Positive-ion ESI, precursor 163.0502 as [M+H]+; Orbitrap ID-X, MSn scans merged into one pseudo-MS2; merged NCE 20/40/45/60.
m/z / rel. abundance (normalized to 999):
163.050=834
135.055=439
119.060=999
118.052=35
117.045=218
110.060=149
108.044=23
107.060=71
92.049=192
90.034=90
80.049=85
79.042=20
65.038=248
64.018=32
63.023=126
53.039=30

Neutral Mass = 162.0429
Precursor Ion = C8H7N2O2+
Fragments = 135.055 C7H7N2O+, 119.060 C7H7N2+, 118.052 C7H6N2+, 117.045 C7H5N2+
Neutral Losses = CO (carbon monoxide) to 135.055; CO2 (carbon dioxide) to 119.060; CH2O2 (formic acid (or H2O + CO)) to 117.045
Formula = C8H6N2O2
Rdbe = 7
Groups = carboxylic acid; pyridine
Smiles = O=C(O)c1cnc2[nH]ccc2c1
